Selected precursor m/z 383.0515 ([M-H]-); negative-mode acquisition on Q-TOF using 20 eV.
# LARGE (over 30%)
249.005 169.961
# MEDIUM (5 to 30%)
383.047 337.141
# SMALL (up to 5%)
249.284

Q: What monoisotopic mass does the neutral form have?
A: 384.0586
Q: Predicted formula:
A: C18H17BrN4O
Q: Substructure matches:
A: amide, benzene ring, pyridine, pyrazole, aryl bromide
Q: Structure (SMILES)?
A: c1(C(=O)Nc2cnccc2C)cnn(-c2ccc(Br)cc2)c1CC
